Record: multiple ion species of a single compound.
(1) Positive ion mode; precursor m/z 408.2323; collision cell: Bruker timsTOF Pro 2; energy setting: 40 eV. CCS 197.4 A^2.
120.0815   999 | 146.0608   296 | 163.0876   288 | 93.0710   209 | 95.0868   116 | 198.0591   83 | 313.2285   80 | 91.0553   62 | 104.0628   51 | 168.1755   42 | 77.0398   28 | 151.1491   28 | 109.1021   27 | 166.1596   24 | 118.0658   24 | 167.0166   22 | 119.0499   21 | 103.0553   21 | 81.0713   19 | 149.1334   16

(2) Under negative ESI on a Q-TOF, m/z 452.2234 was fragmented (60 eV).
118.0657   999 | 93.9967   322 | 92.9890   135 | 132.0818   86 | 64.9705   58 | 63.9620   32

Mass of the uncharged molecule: 407.2250 from 408.2323 as [M+H]+; 407.2252 from 452.2234 as [M+HCOO]-.
Based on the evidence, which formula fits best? C21H33N3O3S
Can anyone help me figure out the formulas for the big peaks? from the [M+H]+ precursor, 163.0876 C9H11N2O+; 146.0608 C9H8NO+; 120.0815 C8H10N+; 95.0868 C7H11+; 93.0710 C7H9+
Compound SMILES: CNS(=O)(=O)Cc1ccc(CNC(=O)NC2CCC3(CCCCC3)CC2)cc1
